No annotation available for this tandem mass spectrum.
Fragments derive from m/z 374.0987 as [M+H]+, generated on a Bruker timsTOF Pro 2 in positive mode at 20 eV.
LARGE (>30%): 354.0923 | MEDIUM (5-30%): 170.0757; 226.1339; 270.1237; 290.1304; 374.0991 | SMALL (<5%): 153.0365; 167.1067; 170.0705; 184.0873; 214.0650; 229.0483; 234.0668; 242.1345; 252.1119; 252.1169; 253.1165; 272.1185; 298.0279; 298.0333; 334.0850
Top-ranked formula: C15H17F2N3O4S. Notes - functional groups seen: carboxylic acid; aniline nitrogen; sulfonamide; benzene ring; pyrazole. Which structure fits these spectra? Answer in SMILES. CC(C)Cn1cc(NS(=O)(=O)c2cccc(C(=O)O)c2)c(C(F)F)n1.
